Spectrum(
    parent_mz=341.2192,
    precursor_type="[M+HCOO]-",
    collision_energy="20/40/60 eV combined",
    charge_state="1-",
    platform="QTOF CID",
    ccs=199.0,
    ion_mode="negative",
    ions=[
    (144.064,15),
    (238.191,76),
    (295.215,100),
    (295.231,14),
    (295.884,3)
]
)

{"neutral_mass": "296.2212", "precursor_ion": "C16H29N4O4-", "fragments": "295.215 C15H27N4O2-; 238.191 C13H24N3O-", "neutral_losses": "CH2O2 (formic acid from the adduct) to 295.215", "formula": "C15H28N4O2", "rdbe": "4", "groups": "amide; tertiary amine; urea; piperidine", "smiles": "CNC(=O)NC1CN(C(=O)C(C(C)C)N2CCCCC2)C1", "name": "3-methyl-1-{1-[3-methyl-2-(piperidin-1-yl)butanoyl]azetidin-3-yl}urea"}
